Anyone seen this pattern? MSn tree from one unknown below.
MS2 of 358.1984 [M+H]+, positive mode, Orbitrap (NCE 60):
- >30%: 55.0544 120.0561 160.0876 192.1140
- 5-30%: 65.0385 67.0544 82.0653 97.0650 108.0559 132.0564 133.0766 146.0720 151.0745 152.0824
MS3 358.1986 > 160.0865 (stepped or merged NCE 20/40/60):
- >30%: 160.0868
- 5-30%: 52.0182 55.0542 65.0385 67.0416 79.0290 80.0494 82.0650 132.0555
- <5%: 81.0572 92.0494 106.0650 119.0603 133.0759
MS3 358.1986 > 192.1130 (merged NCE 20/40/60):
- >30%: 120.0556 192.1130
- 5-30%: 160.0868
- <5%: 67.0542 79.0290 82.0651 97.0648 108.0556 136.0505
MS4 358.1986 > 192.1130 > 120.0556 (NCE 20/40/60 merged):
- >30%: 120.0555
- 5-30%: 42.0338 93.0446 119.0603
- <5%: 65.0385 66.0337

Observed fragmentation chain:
C17H24N7O2+ -(C8H14N4O2)-> C9H10N3+
C17H24N7O2+ -(C7H10N4O)-> C10H14N3O+ -(C4H8O)-> C6H6N3+
1. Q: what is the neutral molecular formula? C17H23N7O2
2. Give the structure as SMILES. n1ccc(N2CC(OC)CC2CNC(=O)c2cn(CC3CC3)nn2)nc1
